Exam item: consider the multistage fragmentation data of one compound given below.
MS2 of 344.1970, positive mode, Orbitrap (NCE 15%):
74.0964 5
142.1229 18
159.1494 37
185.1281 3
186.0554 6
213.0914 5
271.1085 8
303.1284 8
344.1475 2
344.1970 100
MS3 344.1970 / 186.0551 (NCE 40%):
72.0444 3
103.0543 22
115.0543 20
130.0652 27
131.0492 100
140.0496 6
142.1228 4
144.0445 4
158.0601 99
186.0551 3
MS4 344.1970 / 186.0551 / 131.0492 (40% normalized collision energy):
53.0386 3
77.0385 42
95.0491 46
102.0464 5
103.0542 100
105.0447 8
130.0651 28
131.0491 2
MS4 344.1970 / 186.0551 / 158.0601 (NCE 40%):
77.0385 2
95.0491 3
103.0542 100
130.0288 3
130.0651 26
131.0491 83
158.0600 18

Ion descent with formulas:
C19H26N3O3+, minus C8H18N2O gives C11H8NO2+, minus C2HNO gives C9H7O+
C19H26N3O3+, minus C8H18N2O gives C11H8NO2+, minus CO gives C10H8NO+
Adduct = [M+H]+
Formula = C19H25N3O3
Smiles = CCN(CC)C(=O)CCCNC(=O)Cc1cc2ccccc2c(=O)[nH]1
